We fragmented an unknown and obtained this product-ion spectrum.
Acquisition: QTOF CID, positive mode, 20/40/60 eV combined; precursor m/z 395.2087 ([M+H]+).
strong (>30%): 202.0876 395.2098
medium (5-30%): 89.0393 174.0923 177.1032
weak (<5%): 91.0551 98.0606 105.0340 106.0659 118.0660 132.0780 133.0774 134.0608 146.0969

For [M+H]+ the neutral molecule weighs 395.2087 - 1.0073 = 394.2014.
With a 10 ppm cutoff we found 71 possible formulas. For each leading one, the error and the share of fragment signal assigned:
C19H27FN4O4 -0.5 ppm, 100%
C20H31N2O4P -1.8 ppm, 100%
C22H26N4O3 +2.4 ppm, 100%
Parsimony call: C22H26N4O3 (+2.4 ppm, RDBE 12) beats C19H27FN4O4, which covers the fragments equally but needs more heteroatom kinds.
Working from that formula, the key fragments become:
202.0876 C12H12NO2+, loss of C10H15N3O
177.1032 C10H13N2O+, loss of C12H14N2O2
174.0923 C11H12NO+, loss of C11H15N3O2
91.0551 C7H7+, loss of C15H20N4O3; benzyl/tropylium
89.0393 C7H5+, loss of C15H22N4O3
These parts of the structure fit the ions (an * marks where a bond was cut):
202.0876 *C(=O)c1ccc(CN2CCCC2=O)cc1
177.1032 *Cc1cccc(N2CCOCC2)n1
174.0923 *c1ccc(CN2CCCC2=O)cc1
91.0551 *Cc1ccc(*)cc1
Solution: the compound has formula C22H26N4O3 and SMILES O=C(NCc1cccc(N2CCOCC2)n1)c1ccc(CN2CCCC2=O)cc1.
